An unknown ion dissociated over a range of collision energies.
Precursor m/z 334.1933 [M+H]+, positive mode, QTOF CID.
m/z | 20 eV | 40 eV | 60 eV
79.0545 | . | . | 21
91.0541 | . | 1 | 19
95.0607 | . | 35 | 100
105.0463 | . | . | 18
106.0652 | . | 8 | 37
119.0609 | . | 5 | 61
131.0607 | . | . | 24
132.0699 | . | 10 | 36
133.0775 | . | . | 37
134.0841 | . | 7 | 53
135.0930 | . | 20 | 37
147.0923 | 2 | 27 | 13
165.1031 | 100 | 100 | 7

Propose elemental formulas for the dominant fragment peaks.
134.0841 C8H10N2+, 131.0607 C8H7N2+, 119.0609 C7H7N2+, 106.0652 C7H8N+, 95.0607 C5H7N2+, 91.0541 C7H7+, 79.0545 C6H7+
Give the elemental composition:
C18H24FN3O2
Structure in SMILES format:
COc1ccc(CCNCC2CCOC2c2cnn(C)c2)cc1F
